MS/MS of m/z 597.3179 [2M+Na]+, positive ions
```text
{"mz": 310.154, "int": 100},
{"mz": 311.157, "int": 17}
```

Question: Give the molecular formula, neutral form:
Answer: C16H21N3O2
Question: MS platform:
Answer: Bruker timsTOF Pro 2
Question: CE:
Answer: 20 eV
Question: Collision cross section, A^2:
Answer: 236.2
